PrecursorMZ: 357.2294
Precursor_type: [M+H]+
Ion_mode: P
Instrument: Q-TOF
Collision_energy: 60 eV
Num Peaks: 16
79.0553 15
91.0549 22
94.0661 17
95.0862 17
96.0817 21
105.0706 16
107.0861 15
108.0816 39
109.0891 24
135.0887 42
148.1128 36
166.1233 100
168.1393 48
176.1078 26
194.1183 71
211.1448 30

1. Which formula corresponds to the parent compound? C20H28N4O2
2. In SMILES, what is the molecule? Cn1c(CCN2CCC(C3OCCC3C(N)=O)CC2)nc2ccccc21
3. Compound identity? (2R,3S)-2-{1-[2-(1-methyl-1H-1,3-benzodiazol-2-yl)ethyl]piperidin-4-yl}oxolane-3-carboxamide
